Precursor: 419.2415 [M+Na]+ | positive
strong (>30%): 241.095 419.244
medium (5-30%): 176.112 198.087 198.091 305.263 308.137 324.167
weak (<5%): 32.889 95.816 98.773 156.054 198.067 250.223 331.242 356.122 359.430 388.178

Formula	C23H32N4O2
Name	4-(2,5-dimethyl-1H-pyrrol-1-yl)-N-{[4-(2-methylpropanamido)phenyl]methyl}piperidine-1-carboxamide
Smiles	Cc1ccc(C)n1C1CCN(C(=O)NCc2ccc(NC(=O)C(C)C)cc2)CC1
Instrument	Bruker timsTOF Pro 2
Collision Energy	40 eV
Ccs	291.8
